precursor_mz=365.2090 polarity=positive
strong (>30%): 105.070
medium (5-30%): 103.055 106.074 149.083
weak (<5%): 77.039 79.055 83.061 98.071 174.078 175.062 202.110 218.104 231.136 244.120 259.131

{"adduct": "[M+H]+", "neutral_mass": "364.2012", "candidate_formulas": "C20H24N6O (+1.5 ppm), C19H37ClS2 (-2.2 ppm), C15H30FN4O3P (-6.1 ppm); 43 CHNOPSFCl formulas within 10 ppm", "formula": "C20H24N6O", "smiles": "Cc1cccc(CN2CCN(C(=O)c3nc4nc(C)cc(C)n4n3)CC2)c1", "instrument": "Bruker timsTOF Pro 2", "collision_energy": "40 eV", "ccs": "190.7"}
